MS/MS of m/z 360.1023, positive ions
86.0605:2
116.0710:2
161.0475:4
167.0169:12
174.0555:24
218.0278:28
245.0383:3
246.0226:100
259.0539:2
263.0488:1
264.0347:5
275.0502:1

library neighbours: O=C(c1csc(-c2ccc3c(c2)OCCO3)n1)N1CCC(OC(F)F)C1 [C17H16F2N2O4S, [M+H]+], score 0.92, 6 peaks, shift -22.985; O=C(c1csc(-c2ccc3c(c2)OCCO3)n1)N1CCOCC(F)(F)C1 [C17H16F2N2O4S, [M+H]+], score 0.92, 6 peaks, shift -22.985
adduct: [M+H]+
neutral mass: 359.0940
formula: C17H17N3O4S
smiles: C(=O)(NC)C1CN(C(=O)c2csc(-c3ccc4c(c3)OCCO4)n2)C1
instrument: Bruker timsTOF Pro 2
collision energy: 40 eV
ccs: 185.3
